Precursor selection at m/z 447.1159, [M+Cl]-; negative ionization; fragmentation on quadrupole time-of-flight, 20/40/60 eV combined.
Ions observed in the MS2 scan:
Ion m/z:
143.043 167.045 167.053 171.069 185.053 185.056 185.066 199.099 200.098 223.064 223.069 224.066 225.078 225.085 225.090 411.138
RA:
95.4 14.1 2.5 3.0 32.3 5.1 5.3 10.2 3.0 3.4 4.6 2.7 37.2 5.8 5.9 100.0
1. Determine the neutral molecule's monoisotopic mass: 412.1459
2. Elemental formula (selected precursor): C20H18ClF2N6O2-
3. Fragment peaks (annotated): 411.138 C20H17F2N6O2-; 225.078 C12H9N4O-; 199.099 C11H11N4-; 185.053 C11H6FN2-; 143.043 C6H5F2N2-
4. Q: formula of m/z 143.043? C6H5F2N2-
5. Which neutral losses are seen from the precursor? ClH (hydrogen chloride) to 411.138
6. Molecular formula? C20H18F2N6O2
7. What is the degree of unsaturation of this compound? 14
8. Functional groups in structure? amide, nitrile, benzene ring, pyrazole, pyrimidine, aryl fluoride
9. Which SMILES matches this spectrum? CC(=O)Nc1cc(F)c(F)cc1NC(=O)CCc1c(C)nc2c(C#N)cnn2c1C
